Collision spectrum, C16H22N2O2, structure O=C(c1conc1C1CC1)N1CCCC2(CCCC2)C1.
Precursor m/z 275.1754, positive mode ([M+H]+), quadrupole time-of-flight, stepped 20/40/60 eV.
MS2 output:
68.014|25 "C3H2NO+"
79.055|3 "C6H7+"
80.050|4 "C5H6N+"
81.071|8 "C6H9+"
108.045|39 "C6H6NO+"
136.040|74 "C7H6NO2+"
138.055|3 "C7H8NO2+"
138.128|12 "C9H16N+"
140.144|8 "C9H18N+"
275.176|100 "C16H23N2O2+"
